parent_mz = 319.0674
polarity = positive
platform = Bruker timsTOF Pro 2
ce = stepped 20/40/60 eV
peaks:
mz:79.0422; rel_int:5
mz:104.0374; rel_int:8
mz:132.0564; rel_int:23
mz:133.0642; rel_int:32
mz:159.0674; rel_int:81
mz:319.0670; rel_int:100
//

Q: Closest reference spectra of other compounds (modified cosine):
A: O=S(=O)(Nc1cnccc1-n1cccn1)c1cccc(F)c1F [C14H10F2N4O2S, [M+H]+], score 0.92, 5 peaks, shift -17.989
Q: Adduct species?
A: [M+H]+
Q: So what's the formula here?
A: C14H11FN4O2S
Q: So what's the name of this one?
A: 4-fluoro-N-[4-(1H-pyrazol-1-yl)pyridin-3-yl]benzene-1-sulfonamide
Q: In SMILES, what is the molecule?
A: O=S(=O)(Nc1cnccc1-n1cccn1)c1ccc(F)cc1
